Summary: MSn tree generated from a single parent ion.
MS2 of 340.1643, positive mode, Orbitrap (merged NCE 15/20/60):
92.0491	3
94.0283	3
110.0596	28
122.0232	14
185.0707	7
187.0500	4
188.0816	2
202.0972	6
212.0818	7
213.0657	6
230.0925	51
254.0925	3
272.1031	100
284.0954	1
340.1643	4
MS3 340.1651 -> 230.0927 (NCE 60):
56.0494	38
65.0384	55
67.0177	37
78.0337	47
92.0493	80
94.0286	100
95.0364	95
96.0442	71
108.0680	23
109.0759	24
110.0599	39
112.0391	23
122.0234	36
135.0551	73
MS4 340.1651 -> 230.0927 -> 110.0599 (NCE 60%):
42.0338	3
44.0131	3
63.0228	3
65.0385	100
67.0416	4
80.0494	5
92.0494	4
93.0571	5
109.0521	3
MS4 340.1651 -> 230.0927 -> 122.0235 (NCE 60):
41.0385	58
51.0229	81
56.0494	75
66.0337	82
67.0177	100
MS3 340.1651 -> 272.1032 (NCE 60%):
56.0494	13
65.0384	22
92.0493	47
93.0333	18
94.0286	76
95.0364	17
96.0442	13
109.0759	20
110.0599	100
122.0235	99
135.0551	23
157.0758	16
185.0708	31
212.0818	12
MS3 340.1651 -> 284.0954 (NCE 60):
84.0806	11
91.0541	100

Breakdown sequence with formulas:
C19H22N3O3+ -(C7H10O)-> C12H12N3O2+ -(C6H8N2)-> C6H4NO2+
C19H22N3O3+ -(C5H8)-> C14H14N3O3+
Question: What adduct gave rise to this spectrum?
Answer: [M+H]+
Question: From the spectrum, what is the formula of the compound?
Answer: C19H21N3O3
Question: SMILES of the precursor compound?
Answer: c1(C(=O)Nc2cccc(NC(C)=O)c2)ccnc(OC2CCCC2)c1
